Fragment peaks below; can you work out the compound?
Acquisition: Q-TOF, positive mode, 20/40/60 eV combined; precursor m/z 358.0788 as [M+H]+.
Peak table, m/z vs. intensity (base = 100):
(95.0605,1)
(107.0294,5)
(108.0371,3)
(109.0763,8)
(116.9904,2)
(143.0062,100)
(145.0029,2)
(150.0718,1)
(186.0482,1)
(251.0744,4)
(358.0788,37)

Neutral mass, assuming [M+H]+: 358.0788 - 1.0073 = 357.0715 Da.
We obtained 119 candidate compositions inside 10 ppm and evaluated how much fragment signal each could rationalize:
C15H17ClFN3O2S +0.3 ppm, 100%
C13H11ClF3N7 -0.4 ppm, 100%
C13H13F2N5O3S +2.3 ppm, 100%
C18H10F3N3O2 -2.8 ppm, 100%
No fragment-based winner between C15H17ClFN3O2S and C13H11ClF3N7; C15H17ClFN3O2S is assigned (+0.3 ppm, RDBE 8).
Key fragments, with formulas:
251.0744 C13H13ClFN2+, loss of C2H5NO2S
143.0062 C7H5ClF+, loss of C8H13N3O2S
109.0763 C6H9N2+, loss of C9H9ClFNO2S
107.0294 C7H4F+, loss of C8H14ClN3O2S
Assigned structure Cn1cc(C2CS(=O)(=O)CCN2Cc2c(F)cccc2Cl)cn1; molecular formula C15H17ClFN3O2S.
